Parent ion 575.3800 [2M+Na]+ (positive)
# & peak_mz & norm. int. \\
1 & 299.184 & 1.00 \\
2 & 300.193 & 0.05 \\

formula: C15H24N4O
fragments: 299.184 C15H24N4NaO+
rdbe: 6
instrument: Bruker timsTOF Pro 2
collision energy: stepped 20/40/60 eV
